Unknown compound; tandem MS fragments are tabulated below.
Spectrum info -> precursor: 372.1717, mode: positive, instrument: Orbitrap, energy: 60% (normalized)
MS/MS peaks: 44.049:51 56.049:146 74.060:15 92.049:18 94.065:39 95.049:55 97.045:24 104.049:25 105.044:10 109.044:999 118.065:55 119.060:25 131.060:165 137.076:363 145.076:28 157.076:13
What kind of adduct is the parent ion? [M+H]+
What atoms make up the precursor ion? C20H23FN3O3+
Interpreted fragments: 137.076 C9H10F+; 131.060 C8H7N2+; 118.065 C8H8N+; 109.044 C7H6F+; 95.049 C6H7O+; 94.065 C6H8N+; 56.049 C3H6N+; 44.049 C2H6N+
What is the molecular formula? C20H22FN3O3
Please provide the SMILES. CC(C)(NCC(O)Cn1c(-c2ccccc2)noc1=O)c1cccc(F)c1
